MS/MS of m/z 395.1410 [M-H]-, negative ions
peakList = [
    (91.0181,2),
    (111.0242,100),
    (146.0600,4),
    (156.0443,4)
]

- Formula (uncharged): C22H21FN2O4
- What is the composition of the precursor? C22H20FN2O4-
- Determine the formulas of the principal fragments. 111.0242 C9H3-
- What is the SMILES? COC(=O)C1CC(Oc2ccccc2F)CN1C(=O)Cc1c[nH]c2ccccc12
- Which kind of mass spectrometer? Orbitrap ID-X
- Collision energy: NCE 60%
